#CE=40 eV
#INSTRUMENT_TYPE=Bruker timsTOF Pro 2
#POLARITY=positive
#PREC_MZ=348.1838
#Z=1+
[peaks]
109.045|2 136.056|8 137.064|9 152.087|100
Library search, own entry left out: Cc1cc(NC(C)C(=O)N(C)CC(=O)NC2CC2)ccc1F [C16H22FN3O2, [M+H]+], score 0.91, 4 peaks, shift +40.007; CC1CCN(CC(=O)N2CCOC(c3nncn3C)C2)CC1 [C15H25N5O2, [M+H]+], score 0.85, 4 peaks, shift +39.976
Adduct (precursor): [M+H]+
Based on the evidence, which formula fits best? C17H22FN5O2
Peak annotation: 152.087 C9H11FN+; 137.064 C8H8FN+; 136.056 C8H7FN+
Is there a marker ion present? 109.045 = fluorobenzyl
Structure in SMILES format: CN(C)c1ccc(F)cc1CN1CCCC(n2cc(C(=O)O)nn2)C1
